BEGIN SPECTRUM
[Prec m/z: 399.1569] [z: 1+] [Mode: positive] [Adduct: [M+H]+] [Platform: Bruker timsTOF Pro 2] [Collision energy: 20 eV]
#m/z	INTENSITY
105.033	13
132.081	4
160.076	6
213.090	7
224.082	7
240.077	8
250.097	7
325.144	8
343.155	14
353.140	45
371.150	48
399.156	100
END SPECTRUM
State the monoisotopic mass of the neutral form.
398.1491
What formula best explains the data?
C22H18N6O2
Which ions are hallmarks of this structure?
105.033 = benzoyl
Structure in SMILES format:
Cc1cccc(-n2cc(C(=O)Nc3ccc(NC(=O)c4ccccc4)nc3)nn2)c1
